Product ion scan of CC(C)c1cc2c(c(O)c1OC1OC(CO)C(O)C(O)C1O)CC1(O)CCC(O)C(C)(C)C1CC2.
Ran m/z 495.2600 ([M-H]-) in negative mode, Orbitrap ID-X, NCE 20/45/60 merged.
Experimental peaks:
178.0998 3
179.1075 53
191.1074 3
315.1946 11
333.2051 100
495.2569 17
